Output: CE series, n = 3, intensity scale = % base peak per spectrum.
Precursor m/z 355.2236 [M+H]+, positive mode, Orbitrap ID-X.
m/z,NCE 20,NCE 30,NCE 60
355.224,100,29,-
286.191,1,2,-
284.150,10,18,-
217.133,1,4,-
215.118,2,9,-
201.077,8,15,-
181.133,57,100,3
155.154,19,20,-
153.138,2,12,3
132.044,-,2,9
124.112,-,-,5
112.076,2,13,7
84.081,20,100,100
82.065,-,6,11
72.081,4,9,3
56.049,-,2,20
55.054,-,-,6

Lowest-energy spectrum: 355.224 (C19H27N6O+) on top. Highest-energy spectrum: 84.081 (C5H10N+) on top.
Which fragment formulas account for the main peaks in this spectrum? 284.150 C15H18N5O+; 201.077 C10H9N4O+; 181.133 C10H17N2O+; 155.154 C9H19N2+; 153.138 C9H17N2+; 112.076 C6H10NO+; 84.081 C5H10N+; 82.065 C5H8N+
Assigned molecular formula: C19H26N6O
Candidate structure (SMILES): O=C(Nc1cccc(Cn2cncn2)c1)N1CCCC(N2CCCC2)C1
